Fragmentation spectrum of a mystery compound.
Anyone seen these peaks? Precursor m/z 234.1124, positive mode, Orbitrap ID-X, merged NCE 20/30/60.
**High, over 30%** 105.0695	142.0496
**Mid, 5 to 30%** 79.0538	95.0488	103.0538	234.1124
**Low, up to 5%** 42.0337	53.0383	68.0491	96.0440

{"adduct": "[M+H]+", "formula": "C13H15NO3", "smiles": "Cc1ccc(CN2CC(C(=O)O)CC2=O)cc1"}
